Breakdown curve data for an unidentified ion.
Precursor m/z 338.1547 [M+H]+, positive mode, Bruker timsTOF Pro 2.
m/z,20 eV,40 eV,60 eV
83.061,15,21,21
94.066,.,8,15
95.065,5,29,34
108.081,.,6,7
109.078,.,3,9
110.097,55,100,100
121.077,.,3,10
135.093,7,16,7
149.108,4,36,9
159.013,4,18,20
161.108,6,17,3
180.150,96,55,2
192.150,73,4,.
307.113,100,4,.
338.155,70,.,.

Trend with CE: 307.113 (C15H17ClFN4+) dominant early, 110.097 (C7H12N+) dominant late.
- Deduce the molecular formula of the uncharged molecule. C16H21ClFN5
- Putative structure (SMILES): CN1CCCC(CNc2ncc(Cl)cc2F)C1c1cncn1C
